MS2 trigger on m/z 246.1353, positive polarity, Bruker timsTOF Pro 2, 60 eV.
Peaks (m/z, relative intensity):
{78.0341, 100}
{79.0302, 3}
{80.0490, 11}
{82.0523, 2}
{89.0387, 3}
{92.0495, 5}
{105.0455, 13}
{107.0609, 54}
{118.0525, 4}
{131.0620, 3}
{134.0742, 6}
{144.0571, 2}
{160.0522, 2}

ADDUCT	[M+H]+
FRAGMENTS	134.0742 C7H8N3+, 80.0490 C5H6N+, 78.0341 C5H4N+
FORMULA	C12H15N5O
RDBE	8
SMILES	CCC(N)C(=O)Nc1cnn(-c2ccccn2)c1
